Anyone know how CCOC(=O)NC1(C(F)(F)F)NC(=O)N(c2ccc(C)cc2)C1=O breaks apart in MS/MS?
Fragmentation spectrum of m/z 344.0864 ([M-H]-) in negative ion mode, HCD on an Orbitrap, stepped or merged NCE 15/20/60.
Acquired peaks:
41.998 170 CNO-
68.995 559 CF3-
76.000 85 C2F2N-
78.015 45 C2H2F2N-
103.995 122 C3F2NO-
124.001 62 C3HF3NO-
168.027 134
255.038 22
257.053 887
298.043 144 C12H7F3N3O3-
301.079 999 C13H12F3N2O3-
